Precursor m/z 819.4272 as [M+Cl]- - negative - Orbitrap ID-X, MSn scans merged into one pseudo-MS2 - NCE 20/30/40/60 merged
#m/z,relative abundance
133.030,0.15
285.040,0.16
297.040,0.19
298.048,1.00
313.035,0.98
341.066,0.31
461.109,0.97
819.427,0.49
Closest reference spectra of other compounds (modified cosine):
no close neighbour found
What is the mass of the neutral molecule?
784.4609
Formula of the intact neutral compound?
C41H68O14
Equivalents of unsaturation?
8
Chemical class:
Steroids and steroid derivatives
Which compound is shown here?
Isoastragaloside IV
Putative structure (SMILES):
C123CCC(OC4OCC(O)C(O)C4O)C(C)(C)C1C(O)CC1C4(C)CC(O)C(C5(C)CCC(C(C)(C)OC6OC(CO)C(O)C(O)C6O)O5)C4(C)CCC12C3
